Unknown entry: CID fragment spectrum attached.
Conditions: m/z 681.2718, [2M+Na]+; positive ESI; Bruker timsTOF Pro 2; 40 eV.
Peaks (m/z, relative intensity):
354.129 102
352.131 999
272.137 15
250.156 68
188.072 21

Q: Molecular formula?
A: C14H23N3O4S
Q: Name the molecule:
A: 3-ethyl-3-(1-methanesulfonylpropan-2-yl)-1-[(6-methoxypyridin-3-yl)methyl]urea
Q: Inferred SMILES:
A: CCN(C(=O)NCc1ccc(OC)nc1)C(C)CS(C)(=O)=O
